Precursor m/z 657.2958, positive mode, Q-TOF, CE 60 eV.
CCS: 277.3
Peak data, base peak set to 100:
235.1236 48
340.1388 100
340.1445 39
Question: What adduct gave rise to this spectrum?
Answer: [2M+Na]+
Question: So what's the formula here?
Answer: C17H20FN3O2
Question: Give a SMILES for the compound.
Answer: C1CN(C(=O)c2cc(C)on2)C(C)CN1Cc1ccc(F)cc1
